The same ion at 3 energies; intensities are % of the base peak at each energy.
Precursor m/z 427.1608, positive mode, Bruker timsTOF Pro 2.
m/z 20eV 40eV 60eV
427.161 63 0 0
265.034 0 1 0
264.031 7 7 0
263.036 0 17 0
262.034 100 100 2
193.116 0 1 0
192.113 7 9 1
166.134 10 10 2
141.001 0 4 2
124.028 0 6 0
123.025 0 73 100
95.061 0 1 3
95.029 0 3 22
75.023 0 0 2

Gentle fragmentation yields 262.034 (C13H9FNO2S+) as the main ion, while stronger fragmentation makes 123.025 (C7H4FO+) the main ion.
{"adduct": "[M+H]+", "fragments": "262.034 C13H9FNO2S+; 166.134 C9H16N3+; 123.025 C7H4FO+; 95.029 C6H4F+", "formula": "C22H23FN4O2S", "smiles": "Cc1cc(NC(=O)c2cccc(F)c2)sc1C(=O)N1CCCC(c2ccnn2C)C1"}
